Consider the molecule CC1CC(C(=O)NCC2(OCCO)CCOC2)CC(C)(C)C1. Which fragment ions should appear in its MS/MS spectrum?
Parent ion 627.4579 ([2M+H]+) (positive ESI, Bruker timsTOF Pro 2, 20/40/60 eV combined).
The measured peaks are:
mz,intensity,formula
82.0642,2,C5H8N+
83.0498,9,C5H7O+
100.0744,3,C5H10NO+
125.1316,4,C9H17+
252.1963,40,C15H26NO2+
314.2336,100,
CCS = 254.5
